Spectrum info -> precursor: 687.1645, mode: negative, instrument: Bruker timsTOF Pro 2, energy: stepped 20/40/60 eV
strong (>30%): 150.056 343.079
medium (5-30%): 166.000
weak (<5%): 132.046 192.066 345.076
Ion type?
[2M-H]-
Determine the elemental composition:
C14H20N2O4S2
Fragment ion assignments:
343.079 C14H19N2O4S2-, 150.056 C8H8NO2-
Which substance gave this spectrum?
2-hydroxy-4-methyl-N-[2-(thiomorpholine-4-sulfonyl)ethyl]benzamide
Please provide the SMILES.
Cc1ccc(C(=O)NCCS(=O)(=O)N2CCSCC2)c(O)c1
